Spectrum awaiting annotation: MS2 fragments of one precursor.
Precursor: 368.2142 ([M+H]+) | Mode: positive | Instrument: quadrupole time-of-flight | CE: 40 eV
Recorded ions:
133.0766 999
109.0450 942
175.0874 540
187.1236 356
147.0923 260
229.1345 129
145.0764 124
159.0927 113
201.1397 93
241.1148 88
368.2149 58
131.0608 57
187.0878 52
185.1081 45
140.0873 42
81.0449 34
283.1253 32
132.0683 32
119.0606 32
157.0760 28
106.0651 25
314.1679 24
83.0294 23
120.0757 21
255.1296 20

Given [M+H]+, one obtains M = 368.2142 - 1.0073 = 367.2069 Da.
formula_candidates=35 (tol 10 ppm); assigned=C22H26FN3O; error=+2.5 ppm; rdbe=11
Which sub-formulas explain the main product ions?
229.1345 C14H17N2O+, loss of C8H10FN
187.0878 C11H11N2O+, loss of C11H16FN
175.0874 C10H11N2O+, loss of C12H16FN
145.0764 C9H9N2+, loss of C13H18FNO
140.0873 C8H11FN+, loss of C14H16N2O
133.0766 C8H9N2+, loss of C14H18FNO
131.0608 C8H7N2+, loss of C14H20FNO
109.0450 C7H6F+, loss of C15H21N3O; fluorobenzyl
81.0449 C4H5N2+, loss of C18H22FNO
Structure: CN(Cc1ccc(F)cc1)C(=O)C1C2CCC1(c1ccnn1C1CCC1)C2 (C22H26FN3O).
